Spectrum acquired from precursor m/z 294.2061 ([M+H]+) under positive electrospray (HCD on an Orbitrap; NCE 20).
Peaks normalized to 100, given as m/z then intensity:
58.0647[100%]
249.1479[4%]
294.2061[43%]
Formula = C17H27NO3
Smiles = CC1=CCCC2(C)OC2C2OC(=O)C(CN(C)C)C2CC1
Name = DMAPT
